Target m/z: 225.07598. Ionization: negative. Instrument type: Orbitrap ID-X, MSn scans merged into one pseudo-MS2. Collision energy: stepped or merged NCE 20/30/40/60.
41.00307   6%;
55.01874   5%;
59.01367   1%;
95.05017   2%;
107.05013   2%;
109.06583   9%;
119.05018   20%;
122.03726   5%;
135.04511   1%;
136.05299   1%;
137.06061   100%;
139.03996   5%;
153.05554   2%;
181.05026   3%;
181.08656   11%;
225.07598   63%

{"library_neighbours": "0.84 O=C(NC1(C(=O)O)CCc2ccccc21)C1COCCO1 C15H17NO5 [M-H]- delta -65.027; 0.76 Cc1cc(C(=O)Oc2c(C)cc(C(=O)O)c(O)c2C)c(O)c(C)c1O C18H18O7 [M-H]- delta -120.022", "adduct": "[M-H]-", "candidate_formulas": "C6H15ClN4O3 (-0.1 ppm), C9H16F2O2S (-2.9 ppm), C11H14O5 (-3.8 ppm), C7H10F4N4 (-4.0 ppm); 5 CHNOPSFCl formulas within 5 ppm", "formula": "C11H14O5", "fragments": "181.08656 C10H13O3-, 137.06061 C8H9O2-, 119.05018 C8H7O-, 109.06583 C7H9O-, 41.00307 C2HO-", "groups": "alcohol", "smiles": "Cc1c(O)c2c(oc1=O)C(C)(O)C(C)OC2", "name": "4,8-Dihydroxy-3,7,8-trimethyl-5,7-dihydropyrano(4,3-b)pyran-2-one"}
